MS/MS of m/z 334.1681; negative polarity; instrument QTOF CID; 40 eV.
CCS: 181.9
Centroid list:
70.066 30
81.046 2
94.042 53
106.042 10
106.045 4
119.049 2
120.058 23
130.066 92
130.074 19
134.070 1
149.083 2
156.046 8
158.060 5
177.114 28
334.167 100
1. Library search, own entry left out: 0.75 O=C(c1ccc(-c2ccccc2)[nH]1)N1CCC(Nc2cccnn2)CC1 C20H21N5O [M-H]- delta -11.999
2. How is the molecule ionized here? [M-H]-
3. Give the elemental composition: C19H21N5O
4. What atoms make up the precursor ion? C19H20N5O-
5. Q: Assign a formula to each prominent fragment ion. 177.114 C9H13N4-, 130.066 C9H8N-, 120.058 C6H6N3-, 94.042 C4H4N3-, 70.066 C4H8N-
6. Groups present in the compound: amide; benzene ring; indole
7. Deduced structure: Cc1[nH]c2ccccc2c1C(=O)N1CCCN(c2cccnn2)CC1
